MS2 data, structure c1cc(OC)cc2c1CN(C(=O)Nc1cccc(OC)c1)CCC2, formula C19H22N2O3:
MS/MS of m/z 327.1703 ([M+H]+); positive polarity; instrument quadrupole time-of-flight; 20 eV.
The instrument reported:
m/z                relative abundance ion
135.0815           11                 C9H11O+
136.0765           78                 C8H10NO+
161.0968           29                 C11H13O+
167.0827           2                  C8H11N2O2+
178.1238           26                 C11H16NO+
204.1027           8                  C12H14NO2+
327.1715           100                C19H23N2O3+
Collision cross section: 178.8
